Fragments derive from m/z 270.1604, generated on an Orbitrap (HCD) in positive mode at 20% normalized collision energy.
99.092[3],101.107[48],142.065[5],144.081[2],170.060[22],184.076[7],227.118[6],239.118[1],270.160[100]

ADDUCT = [M+H]+
FORMULA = C16H19N3O
SMILES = CN1CCN(C(=O)Cc2cccc3ncccc23)CC1
